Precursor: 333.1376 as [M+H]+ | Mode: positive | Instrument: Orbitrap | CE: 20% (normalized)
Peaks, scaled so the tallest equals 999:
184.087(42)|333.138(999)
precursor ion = C16H21N4O2S+
formula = C16H20N4O2S
rdbe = 9
groups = sulfonamide; benzene ring; pyrimidine
smiles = CN(CC1CN(c2ncnc3ccccc23)C1)S(=O)(=O)C1CC1
